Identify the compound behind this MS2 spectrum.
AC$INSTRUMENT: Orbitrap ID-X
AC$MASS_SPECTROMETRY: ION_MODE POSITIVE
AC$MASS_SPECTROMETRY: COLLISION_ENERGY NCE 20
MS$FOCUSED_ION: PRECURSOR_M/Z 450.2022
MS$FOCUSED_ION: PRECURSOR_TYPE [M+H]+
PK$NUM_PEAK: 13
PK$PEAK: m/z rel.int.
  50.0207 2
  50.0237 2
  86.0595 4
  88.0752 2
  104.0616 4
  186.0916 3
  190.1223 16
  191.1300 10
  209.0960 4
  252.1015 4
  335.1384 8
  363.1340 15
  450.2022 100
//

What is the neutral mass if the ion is [M+H]+? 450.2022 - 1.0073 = 449.1949 Da.
Candidates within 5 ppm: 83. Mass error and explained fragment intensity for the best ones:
C23H29F2N3O2S +0.2 ppm, 97%
C25H27N3O5 -0.3 ppm, 97%
C16H29FN7O5P -0.6 ppm, 97%
C18H27N9O3S -1.9 ppm, 97%
C19H28N7O4P +2.0 ppm, 97%
Result: C25H27N3O5 (-0.3 ppm, RDBE 14). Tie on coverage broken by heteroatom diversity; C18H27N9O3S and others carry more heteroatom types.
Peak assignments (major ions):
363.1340 C21H19N2O4+, loss of morpholine (C4H9NO)
335.1384 C20H19N2O3+, loss of C5H9NO2
252.1015 C16H14NO2+, loss of C9H14N2O3
209.0960 C15H13O+, loss of C10H15N3O4
191.1300 C12H17NO+, loss of C13H11N2O4
190.1223 C12H16NO+, loss of C13H12N2O4
104.0616 C8H8+, loss of C17H20N3O5
86.0595 C4H8NO+, loss of C21H20N2O4
Fragments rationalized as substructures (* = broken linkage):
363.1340 *Cc1ccc(COc2cccc3c2CN(C2CCC(=O)NC2=O)C3=O)cc1
335.1384 *N1Cc2c(OCc3ccc(CN4CCOCC4)cc3)cccc2C1=O
252.1015 *Cc1ccc(COc2cccc3c2CN(*)C3=O)cc1
191.1300 *Cc1ccc(CN2CCOCC2)cc1
The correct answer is Iberdomide, C25H27N3O5, SMILES O=C1CCC(N2Cc3c(OCc4ccc(CN5CCOCC5)cc4)cccc3C2=O)C(=O)N1.
